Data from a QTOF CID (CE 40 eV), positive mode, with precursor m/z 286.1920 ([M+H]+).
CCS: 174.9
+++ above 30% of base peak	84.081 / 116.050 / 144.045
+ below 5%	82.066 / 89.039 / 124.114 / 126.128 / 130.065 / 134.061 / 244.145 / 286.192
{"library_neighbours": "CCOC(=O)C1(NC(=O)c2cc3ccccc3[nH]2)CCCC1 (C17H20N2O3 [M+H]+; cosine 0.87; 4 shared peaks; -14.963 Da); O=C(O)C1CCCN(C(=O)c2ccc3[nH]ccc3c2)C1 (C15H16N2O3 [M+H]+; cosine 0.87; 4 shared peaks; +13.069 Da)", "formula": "C17H23N3O", "fragments": "244.145 C14H18N3O+, 144.045 C9H6NO+, 116.050 C8H6N+, 89.039 C7H5+, 84.081 C5H10N+", "neutral_losses": "C3H6 (propene) to 244.145", "smiles": "CC1CN(C(C)C)CC1NC(=O)c1cccc(CC#N)c1"}
